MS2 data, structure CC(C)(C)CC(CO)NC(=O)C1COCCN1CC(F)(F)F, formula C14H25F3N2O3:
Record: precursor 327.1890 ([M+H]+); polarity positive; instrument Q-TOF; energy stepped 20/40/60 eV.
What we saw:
M/Z;rel_int;ion
168.0641;100.0;C6H9F3NO+
140.0688;11.7;C5H9F3N+
112.0373;9.1;C3H5F3N+
327.1896;6.9;C14H26F3N2O3+
138.0533;6.8;C5H7F3N+
92.0310;4.0;C3H4F2N+
309.1786;3.6;C14H24F3N2O2+
110.0219;3.2;C3H3F3N+
